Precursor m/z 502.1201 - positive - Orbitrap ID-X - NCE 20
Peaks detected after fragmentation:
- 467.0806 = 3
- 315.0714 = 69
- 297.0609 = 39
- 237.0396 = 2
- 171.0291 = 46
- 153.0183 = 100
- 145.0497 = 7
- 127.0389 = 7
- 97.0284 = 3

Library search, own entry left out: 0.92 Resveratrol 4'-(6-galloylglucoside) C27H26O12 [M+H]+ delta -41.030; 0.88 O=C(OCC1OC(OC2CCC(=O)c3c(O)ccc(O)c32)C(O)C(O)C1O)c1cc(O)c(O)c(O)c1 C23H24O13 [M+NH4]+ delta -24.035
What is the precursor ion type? [M+NH4]+
Neutral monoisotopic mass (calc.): 484.0853
Suggest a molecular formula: C20H20O14
Peak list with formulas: 315.0714 C13H15O9+, 171.0291 C7H7O5+, 153.0183 C7H5O4+
Which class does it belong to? Phenylpropanoids and polyketides > Tannins
Predicted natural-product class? Shikimates and Phenylpropanoids > Phenolic acids (C6-C1)
What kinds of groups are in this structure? ester; phenol; alcohol; glycoside; benzene ring
Structure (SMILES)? O=C(OCC1OC(OC(=O)c2cc(O)c(O)c(O)c2)C(O)C(O)C1O)c1cc(O)c(O)c(O)c1
Which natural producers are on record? Phyllanthus emblica, Terminalia chebula and 6 more
